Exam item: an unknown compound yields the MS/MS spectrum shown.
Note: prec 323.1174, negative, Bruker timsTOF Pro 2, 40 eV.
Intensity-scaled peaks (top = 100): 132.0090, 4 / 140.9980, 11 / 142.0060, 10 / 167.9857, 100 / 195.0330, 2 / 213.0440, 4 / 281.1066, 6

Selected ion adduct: [M-H]-
So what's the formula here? C16H21ClN2O3
Annotated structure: CC(=O)N(C)CC(=O)Nc1cc(Cl)ccc1OCC1CCC1
Can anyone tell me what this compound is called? N-[5-chloro-2-(cyclobutylmethoxy)phenyl]-2-(N-methylacetamido)acetamide
